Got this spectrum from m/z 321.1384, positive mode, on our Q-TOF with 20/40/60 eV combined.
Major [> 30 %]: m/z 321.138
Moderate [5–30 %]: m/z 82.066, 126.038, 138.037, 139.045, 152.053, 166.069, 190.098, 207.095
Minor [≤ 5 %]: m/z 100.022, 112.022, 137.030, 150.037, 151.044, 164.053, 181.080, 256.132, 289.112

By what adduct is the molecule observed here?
[M+H]+
State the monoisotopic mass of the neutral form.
320.1307
Precursor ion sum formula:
C15H21N4O2S+
Fragment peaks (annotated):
190.098 C10H12N3O+, 166.069 C9H12NS+, 152.053 C8H10NS+, 139.045 C7H9NS+, 138.037 C7H8NS+, 137.030 C7H7NS+, 126.038 C6H8NS+, 82.066 C5H8N+
Label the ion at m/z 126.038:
C6H8NS+
Neutral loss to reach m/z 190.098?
C5H9NOS
What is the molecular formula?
C15H20N4O2S
How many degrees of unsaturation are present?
8
Anyone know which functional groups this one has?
phenol; methoxy; aniline nitrogen; piperidine; thiazole; pyrimidine
Predicted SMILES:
COCc1nc(O)cc(N2CCC(c3ncc(C)s3)CC2)n1
